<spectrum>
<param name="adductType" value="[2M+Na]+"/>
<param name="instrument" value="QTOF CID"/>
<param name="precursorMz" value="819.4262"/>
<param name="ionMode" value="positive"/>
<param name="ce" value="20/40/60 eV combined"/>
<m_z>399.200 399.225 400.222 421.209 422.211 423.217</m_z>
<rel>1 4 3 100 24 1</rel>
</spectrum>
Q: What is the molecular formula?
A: C21H29F3N2O2
